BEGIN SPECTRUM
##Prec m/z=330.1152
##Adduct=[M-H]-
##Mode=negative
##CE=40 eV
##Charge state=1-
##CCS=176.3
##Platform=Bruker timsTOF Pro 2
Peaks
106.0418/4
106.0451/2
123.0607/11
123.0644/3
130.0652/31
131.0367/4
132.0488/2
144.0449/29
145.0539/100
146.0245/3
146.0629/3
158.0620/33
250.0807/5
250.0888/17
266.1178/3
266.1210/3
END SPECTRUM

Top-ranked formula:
C18H18FNO4
Which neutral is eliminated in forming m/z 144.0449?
C9H11FO3
Tentative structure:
COc1cc(CNC(=O)C(C)c2ccccc2F)ccc1C(=O)O
Name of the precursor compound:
4-{[2-(2-fluorophenyl)propanamido]methyl}-2-methoxybenzoic acid
